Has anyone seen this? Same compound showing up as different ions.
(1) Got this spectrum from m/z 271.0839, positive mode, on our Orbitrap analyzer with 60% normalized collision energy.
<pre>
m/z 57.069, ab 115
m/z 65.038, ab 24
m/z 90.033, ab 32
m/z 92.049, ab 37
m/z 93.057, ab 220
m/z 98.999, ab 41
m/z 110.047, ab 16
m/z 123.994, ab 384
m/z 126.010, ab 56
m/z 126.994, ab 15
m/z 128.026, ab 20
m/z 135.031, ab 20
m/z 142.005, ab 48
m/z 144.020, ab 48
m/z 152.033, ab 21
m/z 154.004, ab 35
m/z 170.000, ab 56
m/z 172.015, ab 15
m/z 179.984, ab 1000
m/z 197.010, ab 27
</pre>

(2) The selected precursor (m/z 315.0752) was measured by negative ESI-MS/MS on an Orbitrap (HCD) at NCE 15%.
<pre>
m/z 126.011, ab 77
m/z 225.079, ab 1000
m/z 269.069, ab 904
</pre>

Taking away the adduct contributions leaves 270.0766 from 271.0839 as [M+H]+; 270.0770 from 315.0752 as [M+HCOO]-.
Q: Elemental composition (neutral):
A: C12H15ClN2O3
Q: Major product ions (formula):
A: from the [M+HCOO]- precursor, 269.069 C12H14ClN2O3-; 225.079 C11H14ClN2O-; 126.011 C6H5ClN-
Q: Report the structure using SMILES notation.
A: CC(C)(C)NC(=O)Nc1ccc(Cl)c(C(=O)O)c1
